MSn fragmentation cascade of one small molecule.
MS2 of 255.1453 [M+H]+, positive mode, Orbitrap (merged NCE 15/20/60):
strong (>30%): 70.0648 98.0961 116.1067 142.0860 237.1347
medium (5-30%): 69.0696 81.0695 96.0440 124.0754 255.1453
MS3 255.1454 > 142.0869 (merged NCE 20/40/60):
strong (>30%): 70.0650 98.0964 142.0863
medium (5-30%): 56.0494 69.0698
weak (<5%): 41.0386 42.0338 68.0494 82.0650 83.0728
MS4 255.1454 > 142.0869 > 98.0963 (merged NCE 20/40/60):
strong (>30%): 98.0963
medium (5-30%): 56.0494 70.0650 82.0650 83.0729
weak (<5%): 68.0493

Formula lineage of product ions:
C11H19N4O3+ -(C4H7N3O)-> C7H12NO2+ -(CO2)-> C6H12N+
- Assigned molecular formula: C11H18N4O3
- What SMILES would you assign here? Cc1nc(CNC(=O)N2CCCC(C)(O)C2)no1
